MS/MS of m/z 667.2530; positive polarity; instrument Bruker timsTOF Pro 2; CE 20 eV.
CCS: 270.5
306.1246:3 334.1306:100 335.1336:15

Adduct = [2M+H]+
Formula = C18H15N5O2
Precursor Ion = C36H31N10O4+
Smiles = Cc1cccc(-n2cc(C(=O)Nc3ccc4c(c3)C(=O)NC4)nn2)c1
Name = 1-(3-methylphenyl)-N-(3-oxo-2,3-dihydro-1H-isoindol-5-yl)-1H-1,2,3-triazole-4-carboxamide
